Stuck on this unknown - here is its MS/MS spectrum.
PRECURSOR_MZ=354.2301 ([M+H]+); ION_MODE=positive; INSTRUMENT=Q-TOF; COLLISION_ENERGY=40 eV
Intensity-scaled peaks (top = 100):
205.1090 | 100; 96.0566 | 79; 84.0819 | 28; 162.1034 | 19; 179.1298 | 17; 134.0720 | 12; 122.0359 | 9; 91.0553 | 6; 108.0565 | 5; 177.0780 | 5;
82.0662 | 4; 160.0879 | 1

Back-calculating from [M+H]+, 354.2301 - 1.0073 yields a neutral mass of 353.2228 Da.
22 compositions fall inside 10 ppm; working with C20H27N5O (+3.6 ppm; RDBE 10).
Product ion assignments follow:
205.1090 C10H13N4O+, loss of C10H15N
179.1298 C9H15N4+, loss of C11H13NO
177.0780 C8H9N4O+, loss of C12H19N
162.1034 C9H12N3+, loss of C11H16N2O
134.0720 C7H8N3+, loss of C13H20N2O
108.0565 C5H6N3+, loss of C15H22N2O
96.0566 C4H6N3+, loss of C16H22N2O
91.0553 C7H7+, loss of C13H21N5O; benzyl/tropylium
84.0819 C5H10N+, loss of C15H18N4O; tetrahydropyridinium (piperidine type)
Bond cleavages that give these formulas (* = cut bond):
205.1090 *C(=O)N1CCC(Nc2cccnn2)CC1
179.1298 *N1CCC(Nc2cccnn2)CC1
162.1034 *CCC(CC*)Nc1cccnn1
108.0565 *C(*)Nc1cccnn1
Conclusion: N-(4-phenylbutan-2-yl)-4-[(pyridazin-3-yl)amino]piperidine-1-carboxamide, C20H27N5O, CC(CCc1ccccc1)NC(=O)N1CCC(Nc2cccnn2)CC1.
